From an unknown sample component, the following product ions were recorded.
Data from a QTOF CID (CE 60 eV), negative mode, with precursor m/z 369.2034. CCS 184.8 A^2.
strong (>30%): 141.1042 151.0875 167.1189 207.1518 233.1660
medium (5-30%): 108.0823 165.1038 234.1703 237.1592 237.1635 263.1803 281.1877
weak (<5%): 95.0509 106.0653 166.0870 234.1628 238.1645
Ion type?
[M+HCOO]-
Neutral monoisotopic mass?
324.2049
Q: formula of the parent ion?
C18H29N2O6-
Main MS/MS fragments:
281.1877 C15H25N2O3-, 263.1803 C15H23N2O2-, 233.1660 C14H21N2O-, 207.1518 C12H19N2O-, 167.1189 C9H15N2O-, 151.0875 C8H11N2O-, 141.1042 C7H13N2O-, 108.0823 C7H10N-
Which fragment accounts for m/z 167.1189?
C9H15N2O-
Which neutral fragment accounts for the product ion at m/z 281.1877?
C3H4O3
What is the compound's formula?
C17H28N2O4
From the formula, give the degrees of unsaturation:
5
What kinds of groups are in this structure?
amide, alcohol
Annotated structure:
O=C(NC1CC(O)C12CCOCC2)C1(NC(C)=O)CCCCC1
